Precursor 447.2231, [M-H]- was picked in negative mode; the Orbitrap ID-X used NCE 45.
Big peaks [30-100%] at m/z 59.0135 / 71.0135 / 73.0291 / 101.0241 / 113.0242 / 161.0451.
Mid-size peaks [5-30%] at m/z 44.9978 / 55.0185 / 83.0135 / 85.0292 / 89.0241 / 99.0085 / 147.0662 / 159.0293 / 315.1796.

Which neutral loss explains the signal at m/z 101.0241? C17H30O7. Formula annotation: C21H36O10. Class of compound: Terpene glycosides. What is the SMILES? CC1(C)C2CCC(COC3OC(COC4OCC(O)(CO)C4O)C(O)C(O)C3O)C1C2.
